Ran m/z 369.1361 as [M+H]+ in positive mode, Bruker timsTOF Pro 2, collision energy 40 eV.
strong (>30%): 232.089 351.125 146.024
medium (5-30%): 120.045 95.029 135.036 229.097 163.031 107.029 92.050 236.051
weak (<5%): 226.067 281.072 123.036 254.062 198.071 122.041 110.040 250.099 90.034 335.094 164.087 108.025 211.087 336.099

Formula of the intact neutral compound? C19H17FN4O3. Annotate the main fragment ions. 351.125 C19H16FN4O2+; 232.089 C12H11FN3O+; 146.024 C8H4NO2+; 120.045 C7H6NO+; 95.029 C6H4F+; 92.050 C6H6N+. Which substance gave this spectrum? 2-[1-(3-fluorophenyl)-5-(propan-2-yl)-1H-1,2,4-triazole-3-amido]benzoic acid. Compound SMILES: CC(C)c1nc(C(=O)Nc2ccccc2C(=O)O)nn1-c1cccc(F)c1.
